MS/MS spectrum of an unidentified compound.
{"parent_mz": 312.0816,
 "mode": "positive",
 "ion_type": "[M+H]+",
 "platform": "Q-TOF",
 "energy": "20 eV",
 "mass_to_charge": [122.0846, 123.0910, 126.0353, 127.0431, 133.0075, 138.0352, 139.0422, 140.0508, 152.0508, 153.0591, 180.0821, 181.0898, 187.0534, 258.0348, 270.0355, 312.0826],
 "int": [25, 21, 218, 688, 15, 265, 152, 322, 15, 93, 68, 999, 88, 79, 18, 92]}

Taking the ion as [M+H]+, the neutral mass is 312.0816 - 1.0073 = 311.0743 Da.
Of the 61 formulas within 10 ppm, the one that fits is C13H14FN3O3S (+1.1 ppm, RDBE 8).
Sub-formulas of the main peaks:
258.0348 C9H9FN3O3S+, loss of C4H6
181.0898 C10H12FNO+, loss of C3H3N2O2S
140.0508 C7H7FNO+, loss of C6H8N2O2S
138.0352 C7H5FNO+, loss of C6H10N2O2S
126.0353 C6H5FNO+, loss of C7H10N2O2S
Substructure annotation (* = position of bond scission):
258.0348 *Oc1ccc(F)cc1NS(=O)(=O)c1cn[nH]c1
181.0898 *Nc1cc(F)ccc1OCC1CC1
140.0508 *COc1ccc(F)cc1N*
138.0352 *COc1ccc(F)cc1N*
So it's O=S(=O)(Nc1cc(F)ccc1OCC1CC1)c1cn[nH]c1, which fits C13H14FN3O3S.
